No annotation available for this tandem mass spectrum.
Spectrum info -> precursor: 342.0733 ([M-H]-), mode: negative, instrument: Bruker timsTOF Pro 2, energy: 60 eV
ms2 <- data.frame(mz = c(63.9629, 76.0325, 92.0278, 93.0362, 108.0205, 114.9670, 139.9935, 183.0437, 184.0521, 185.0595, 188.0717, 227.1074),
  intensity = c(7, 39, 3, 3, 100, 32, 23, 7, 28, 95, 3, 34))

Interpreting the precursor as [M-H]- gives M = 342.0733 + 1.0073, i.e. 343.0806 Da.
Accurate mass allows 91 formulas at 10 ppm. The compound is C14H15F2N3O3S (+1.0 ppm, 8 rings plus double bonds).
Which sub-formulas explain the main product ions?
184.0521 C10H6N3O-, loss of C4H8F2O2S
114.9670 CHF2O2S-, loss of C13H13N3O
108.0205 C4H2N3O-, loss of C10H12F2O2S
63.9629 O2S-, loss of C14H14F2N3O
Solution: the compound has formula C14H15F2N3O3S and SMILES c1(NC(=O)c2ccc(S(=O)(=O)C(F)F)cc2)ccnn1C(C)C.
